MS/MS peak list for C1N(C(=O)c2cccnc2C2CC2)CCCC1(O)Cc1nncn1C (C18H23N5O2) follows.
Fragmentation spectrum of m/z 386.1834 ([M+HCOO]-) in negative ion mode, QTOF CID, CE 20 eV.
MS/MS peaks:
153.0540[4],
225.1028[8],
243.1131[100],
322.1699[4],
340.1781[5],
386.1868[14]
